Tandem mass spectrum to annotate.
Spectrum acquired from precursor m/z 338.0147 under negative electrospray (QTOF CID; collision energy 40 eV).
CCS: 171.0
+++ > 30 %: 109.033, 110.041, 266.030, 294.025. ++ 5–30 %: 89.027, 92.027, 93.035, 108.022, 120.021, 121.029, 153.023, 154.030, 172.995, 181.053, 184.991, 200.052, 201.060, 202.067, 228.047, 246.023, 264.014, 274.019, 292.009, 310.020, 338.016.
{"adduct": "[M-H]-", "formula": "C14H10FNO6S", "groups": "carboxylic acid; aniline nitrogen; sulfonamide; benzene ring; aryl fluoride", "name": "4-(1,3-dioxaindane-5-sulfonamido)-2-fluorobenzoic acid", "smiles": "O=C(O)c1ccc(NS(=O)(=O)c2ccc3c(c2)OCO3)cc1F"}
